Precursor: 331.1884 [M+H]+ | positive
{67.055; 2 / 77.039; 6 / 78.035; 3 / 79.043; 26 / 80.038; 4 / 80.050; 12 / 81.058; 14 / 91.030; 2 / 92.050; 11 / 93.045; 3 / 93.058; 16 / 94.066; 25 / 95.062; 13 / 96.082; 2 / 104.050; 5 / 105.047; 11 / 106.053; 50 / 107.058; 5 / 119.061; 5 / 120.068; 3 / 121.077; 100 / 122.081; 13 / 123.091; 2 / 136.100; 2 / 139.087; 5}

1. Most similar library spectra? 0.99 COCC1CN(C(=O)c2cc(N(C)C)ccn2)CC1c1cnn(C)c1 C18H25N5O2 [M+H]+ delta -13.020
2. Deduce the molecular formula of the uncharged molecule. C16H22N6O2
3. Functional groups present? amide, alcohol, pyridine, piperidine
4. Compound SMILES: CN(C)c1ccnc(C(=O)N2CCCC(O)(Cn3ccnn3)C2)c1
5. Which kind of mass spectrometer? Bruker timsTOF Pro 2
6. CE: 60 eV
7. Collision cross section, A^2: 174.3
